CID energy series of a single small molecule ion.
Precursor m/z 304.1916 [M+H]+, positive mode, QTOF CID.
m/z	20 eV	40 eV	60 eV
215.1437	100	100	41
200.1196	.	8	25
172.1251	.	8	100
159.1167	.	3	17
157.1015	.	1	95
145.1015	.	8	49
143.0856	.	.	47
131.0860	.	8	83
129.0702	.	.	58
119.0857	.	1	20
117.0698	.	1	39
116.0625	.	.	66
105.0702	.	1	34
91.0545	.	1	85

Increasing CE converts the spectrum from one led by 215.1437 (C15H19O+) to one led by 172.1251 (C13H16+).
Q: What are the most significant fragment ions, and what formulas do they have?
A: 215.1437 C15H19O+; 200.1196 C14H16O+; 172.1251 C13H16+; 159.1167 C12H15+; 157.1015 C12H13+; 145.1015 C11H13+; 143.0856 C11H11+; 131.0860 C10H11+
Q: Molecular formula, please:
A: C18H25NO3
Q: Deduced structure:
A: CC1(C)CCC(C)(C)c2cc(C(=O)NCCC(=O)O)ccc21
